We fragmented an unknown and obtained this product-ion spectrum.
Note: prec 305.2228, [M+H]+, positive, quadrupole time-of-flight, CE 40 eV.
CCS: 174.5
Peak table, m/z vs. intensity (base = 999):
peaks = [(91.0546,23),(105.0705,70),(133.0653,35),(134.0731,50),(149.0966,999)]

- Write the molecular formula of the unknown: C18H28N2O2
- What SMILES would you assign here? CNC(=O)CC1CCN(Cc2cc(C)c(OC)c(C)c2)CC1
